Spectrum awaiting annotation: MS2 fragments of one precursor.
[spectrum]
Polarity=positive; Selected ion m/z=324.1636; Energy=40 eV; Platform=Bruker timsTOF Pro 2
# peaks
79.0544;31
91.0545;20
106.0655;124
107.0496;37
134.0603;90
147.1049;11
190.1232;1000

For [M+H]+ the neutral molecule weighs 324.1636 - 1.0073 = 323.1563.
Of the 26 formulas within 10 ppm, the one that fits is C17H25NO3S (+2.5 ppm, RDBE 6).
Proposed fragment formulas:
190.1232 C12H16NO+, loss of C5H10O2S
134.0603 C8H8NO+, loss of C9H18O2S
106.0655 C7H8N+, loss of C10H18O3S
79.0544 C6H7+, loss of C11H19NO3S
Assign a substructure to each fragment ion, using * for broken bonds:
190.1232 *Cc1cccc(NC(=O)C(C)(C)C)c1
134.0603 *Cc1cccc(NC(*)=O)c1
106.0655 *Cc1cccc(N*)c1
79.0544 *c1cccc(*)c1
Our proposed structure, CC(C)(C)C(=O)Nc1cccc(CS(=O)C2CCOCC2)c1, matches the formula C17H25NO3S.
